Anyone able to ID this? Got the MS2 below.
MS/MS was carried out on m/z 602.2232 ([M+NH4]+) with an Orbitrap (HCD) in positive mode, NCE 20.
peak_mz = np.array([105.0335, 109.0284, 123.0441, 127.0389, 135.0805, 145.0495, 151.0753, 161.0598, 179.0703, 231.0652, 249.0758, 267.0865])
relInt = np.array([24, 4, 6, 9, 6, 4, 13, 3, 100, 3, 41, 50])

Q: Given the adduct [M+NH4]+, what is the neutral mass? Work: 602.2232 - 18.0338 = 584.1894 Da.
The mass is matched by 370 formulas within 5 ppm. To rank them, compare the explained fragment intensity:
C30H32O12 0.0 ppm, 100%
C26H28F4N4O7 -0.1 ppm, 100%
C24H25FN10O7 +0.3 ppm, 100%
C28H34F2O9S +0.4 ppm, 100%
Fragment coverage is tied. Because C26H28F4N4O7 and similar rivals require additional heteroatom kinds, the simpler C30H32O12 is chosen (0.0 ppm; RDBE 15).
Candidate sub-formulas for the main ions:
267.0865 C13H15O6+, loss of C17H21NO6
249.0758 C13H13O5+, loss of C17H23NO7
179.0703 C10H11O3+, loss of C20H25NO9
151.0753 C9H11O2+, loss of C21H25NO10
127.0389 C6H7O3+, loss of C24H29NO9
123.0441 C7H7O2+, loss of C23H29NO10
105.0335 C7H5O+, loss of C23H31NO11; benzoyl
Fragmentation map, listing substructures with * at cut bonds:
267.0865 *C1OC(COC(=O)c2ccccc2)C(O)C(O)C1O
151.0753 *C(*)COC(=O)c1ccccc1
Pretty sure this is Benzoylpaeoniflorin, C30H32O12, SMILES CC12CC3(O)OC(O1)C1(COC(=O)c4ccccc4)C3CC21OC1OC(COC(=O)c2ccccc2)C(O)C(O)C1O.
Assign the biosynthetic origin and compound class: Terpenoids > Monoterpenoids > Pinane monoterpenoids
Note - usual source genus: Paeonia
